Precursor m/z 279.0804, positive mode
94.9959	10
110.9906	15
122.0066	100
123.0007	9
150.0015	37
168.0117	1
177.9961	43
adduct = [M+H-CH3OH]+
candidate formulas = C7H15F5N6S (-1.8 ppm), C14H18N2O4S (+2.0 ppm), C12H20F2N2OS2 (+2.7 ppm), C17H17F3S (-3.1 ppm), C16H16F2O4 (-7.5 ppm); 55 CHNOPSFCl formulas within 10 ppm
formula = C14H18N2O4S
precursor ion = C13H15N2O3S+
fragments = 177.9961 C8H4NO2S+, 150.0015 C7H4NOS+, 122.0066 C6H4NS+
name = N-(1,1-dimethoxybutan-2-yl)-5-(thiophen-2-yl)-1,3-oxazole-4-carboxamide
smiles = CCC(NC(=O)c1ncoc1-c1cccs1)C(OC)OC
instrument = Bruker timsTOF Pro 2
collision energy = 40 eV
ccs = 157.4
